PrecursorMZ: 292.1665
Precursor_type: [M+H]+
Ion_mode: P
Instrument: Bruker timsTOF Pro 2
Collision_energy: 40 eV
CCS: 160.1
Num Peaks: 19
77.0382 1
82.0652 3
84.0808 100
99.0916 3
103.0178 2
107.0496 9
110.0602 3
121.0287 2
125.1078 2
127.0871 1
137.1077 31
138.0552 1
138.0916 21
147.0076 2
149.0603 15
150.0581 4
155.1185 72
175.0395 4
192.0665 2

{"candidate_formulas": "C15H21N3O3 (+3.2 ppm), C9H22N7O2P (+6.7 ppm), C15H24ClF2N (+9.2 ppm); 15 CHNOPSFCl formulas within 10 ppm", "formula": "C15H21N3O3", "precursor_ion": "C15H22N3O3+", "fragments": "155.1185 C8H15N2O+, 137.1077 C8H13N2+, 84.0808 C5H10N+", "groups": "amide, primary amine, benzene ring, piperidine", "smiles": "NC(=O)c1ccc(OCCC(=O)N2CCCC(N)C2)cc1"}
